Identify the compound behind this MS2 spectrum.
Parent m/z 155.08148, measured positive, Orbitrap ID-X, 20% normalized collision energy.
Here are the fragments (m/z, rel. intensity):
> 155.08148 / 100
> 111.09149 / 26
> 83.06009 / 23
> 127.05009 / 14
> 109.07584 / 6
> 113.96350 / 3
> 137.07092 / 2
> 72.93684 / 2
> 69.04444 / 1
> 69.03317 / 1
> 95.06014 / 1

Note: [M+H]+ assumed; M = 155.08148 - 1.0073 = 154.0742 Da.
Candidate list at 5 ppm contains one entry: C7H10N2O2 (-0.2 ppm, RDBE 4).
Sub-formulas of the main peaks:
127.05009 C5H7N2O2+, loss of ethylene (C2H4)
111.09149 C6H11N2+, loss of carbon dioxide (CO2)
109.07584 C6H9N2+, loss of formic acid (or H2O + CO) (CH2O2)
83.06009 C4H7N2+, loss of C3H4O2
Interpreted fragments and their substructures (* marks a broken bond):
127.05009 *n1ncc(C(=O)O)c1C
111.09149 *c1cnn(CC)c1C
109.07584 *c1cnn(CC)c1C
83.06009 *c1cnn(*)c1C
The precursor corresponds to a C7H10N2O2 species with structure CCn1ncc(C(=O)O)c1C.
